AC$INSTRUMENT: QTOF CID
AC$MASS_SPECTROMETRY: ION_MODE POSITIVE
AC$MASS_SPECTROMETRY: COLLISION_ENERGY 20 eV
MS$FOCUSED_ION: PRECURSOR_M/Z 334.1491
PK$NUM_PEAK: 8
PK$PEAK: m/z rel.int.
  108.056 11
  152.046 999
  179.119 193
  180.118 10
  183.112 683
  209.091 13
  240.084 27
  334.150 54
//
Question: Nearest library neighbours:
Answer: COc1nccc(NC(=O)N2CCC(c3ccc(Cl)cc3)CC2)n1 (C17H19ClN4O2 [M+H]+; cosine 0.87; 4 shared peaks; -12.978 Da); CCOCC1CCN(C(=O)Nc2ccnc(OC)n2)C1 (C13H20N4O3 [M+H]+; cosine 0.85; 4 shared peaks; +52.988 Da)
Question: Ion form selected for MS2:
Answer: [M+H]+
Question: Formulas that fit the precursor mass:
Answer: C13H18F3N5O2 (+1.7 ppm), C12H22F3NO6 (+5.7 ppm), C8H16F5N9 (-9.2 ppm); 47 CHNOPSFCl formulas within 10 ppm
Question: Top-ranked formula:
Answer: C13H18F3N5O2
Question: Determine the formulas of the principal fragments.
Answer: 183.112 C7H14F3N2+; 152.046 C6H6N3O2+
Question: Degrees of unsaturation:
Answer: 6
Question: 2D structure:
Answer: COc1nccc(NC(=O)N2CCN(CC(F)(F)F)C(C)C2)n1
